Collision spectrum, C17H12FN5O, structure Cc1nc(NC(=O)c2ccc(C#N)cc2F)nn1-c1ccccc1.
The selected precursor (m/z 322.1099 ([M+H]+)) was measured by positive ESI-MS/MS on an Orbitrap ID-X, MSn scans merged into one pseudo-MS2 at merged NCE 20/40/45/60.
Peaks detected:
51.023 3
65.038 45
77.038 9 C6H5+
89.038 19
90.034 5
92.049 2
95.049 27
99.010 3
100.018 13 C7H2N+
103.054 3
105.045 8
117.045 43 C7H5N2+
120.024 2 C7H3FN+
138.035 2 C7H5FNO+
148.019 30 C8H3FNO+
148.031 8
304.099 100 C17H11FN5+
322.110 94 C17H13FN5O+
